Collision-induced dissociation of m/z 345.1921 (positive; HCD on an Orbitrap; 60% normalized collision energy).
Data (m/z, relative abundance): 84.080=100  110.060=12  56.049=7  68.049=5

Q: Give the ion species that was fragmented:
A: [M+H]+
Q: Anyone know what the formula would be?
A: C18H24N4O3
Q: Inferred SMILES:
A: Cc1ccc(OC2CCCN(C(=O)CCc3c(C)noc3C)C2)nn1
